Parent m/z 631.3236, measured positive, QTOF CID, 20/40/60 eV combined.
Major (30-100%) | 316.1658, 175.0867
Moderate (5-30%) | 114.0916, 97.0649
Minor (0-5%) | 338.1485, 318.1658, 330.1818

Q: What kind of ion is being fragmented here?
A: [2M+H]+
Q: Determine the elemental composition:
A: C17H21N3O3
Q: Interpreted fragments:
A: 316.1658 C17H22N3O3+, 175.0867 C10H11N2O+, 114.0916 C6H12NO+, 97.0649 C6H9O+
Q: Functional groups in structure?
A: amide; primary amine; benzene ring
Q: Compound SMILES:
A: Cc1ccc(NC(=O)C(N)C2CCOCC2)cc1-c1ncco1
